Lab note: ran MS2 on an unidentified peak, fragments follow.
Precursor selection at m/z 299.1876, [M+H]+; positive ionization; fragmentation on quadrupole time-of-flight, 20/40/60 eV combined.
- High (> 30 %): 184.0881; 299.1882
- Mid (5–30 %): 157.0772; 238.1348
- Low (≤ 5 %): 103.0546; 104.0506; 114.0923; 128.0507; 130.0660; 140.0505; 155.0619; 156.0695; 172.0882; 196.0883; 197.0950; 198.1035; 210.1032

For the [M+H]+ case the neutral comes to 299.1876 - 1.0073 = 298.1803 Da.
Formula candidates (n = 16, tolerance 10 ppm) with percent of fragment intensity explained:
C17H22N4O +3.2 ppm, 100%
C9H26N6O3S +5.4 ppm, 90%
C12H22F4N4 +7.6 ppm, 10%
C10H19FN10 +8.4 ppm, 75%
C17H22N4O is favoured by the fragmentation data (+3.2 ppm; RDBE 9).
How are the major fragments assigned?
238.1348 C15H16N3+, loss of C2H7NO
184.0881 C11H10N3+, loss of C6H13NO
157.0772 C10H9N2+, loss of C7H14N2O
Fragmentation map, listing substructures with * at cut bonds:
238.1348 *C1CCN(c2cc(-c3ccccc3)ncn2)CC1
157.0772 *c1cc(-c2ccccc2)ncn1
Note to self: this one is OCCNC1CCN(c2cc(-c3ccccc3)ncn2)CC1, C17H22N4O.
